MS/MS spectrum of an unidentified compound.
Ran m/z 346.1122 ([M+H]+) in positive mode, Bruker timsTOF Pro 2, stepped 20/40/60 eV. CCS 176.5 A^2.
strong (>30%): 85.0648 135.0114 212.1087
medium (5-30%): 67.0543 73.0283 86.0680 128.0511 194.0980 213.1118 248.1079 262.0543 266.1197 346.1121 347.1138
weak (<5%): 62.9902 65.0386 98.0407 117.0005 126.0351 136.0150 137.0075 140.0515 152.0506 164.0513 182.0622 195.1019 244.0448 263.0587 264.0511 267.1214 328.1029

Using [M+H]+, the arithmetic 346.1122 - 1.0073 gives 345.1049 Da for M.
Mass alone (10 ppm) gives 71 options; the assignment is C15H20FNO5S, error +0.9 ppm, RDBE 6.
My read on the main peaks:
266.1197 C14H17FNO3+, loss of CH4O2S
262.0543 C10H13FNO4S+, loss of C5H8O
212.1087 C11H15FNO2+, loss of C4H6O3S
135.0114 C4H7O3S+, loss of C11H14FNO2
85.0648 C5H9O+, loss of C10H12FNO4S
73.0283 C3H5O2+, loss of C12H16FNO3S
67.0543 C5H7+, loss of C10H14FNO5S
Formula C15H20FNO5S - structure CS(=O)(=O)CCC(=O)Nc1cc(F)ccc1OCC1CCCO1.
